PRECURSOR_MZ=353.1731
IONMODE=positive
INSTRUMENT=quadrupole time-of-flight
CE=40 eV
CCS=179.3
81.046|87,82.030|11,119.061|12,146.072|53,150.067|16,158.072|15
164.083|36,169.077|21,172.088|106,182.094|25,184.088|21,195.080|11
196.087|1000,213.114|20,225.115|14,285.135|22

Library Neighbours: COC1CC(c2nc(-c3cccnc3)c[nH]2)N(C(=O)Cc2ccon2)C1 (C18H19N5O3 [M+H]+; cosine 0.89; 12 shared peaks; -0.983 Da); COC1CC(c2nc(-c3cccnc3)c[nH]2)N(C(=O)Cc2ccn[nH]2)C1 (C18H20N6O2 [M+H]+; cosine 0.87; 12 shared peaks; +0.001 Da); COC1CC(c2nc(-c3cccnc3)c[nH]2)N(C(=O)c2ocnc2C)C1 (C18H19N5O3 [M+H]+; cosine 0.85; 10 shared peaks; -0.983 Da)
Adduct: [M+H]+
Neutral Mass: 352.1648
Formula: C18H20N6O2
Fragments: 196.087 C12H10N3+, 172.088 C10H10N3+, 81.046 C4H5N2+
Smiles: COC1CC(c2nc(-c3cccnc3)c[nH]2)N(C(=O)Cn2cccn2)C1
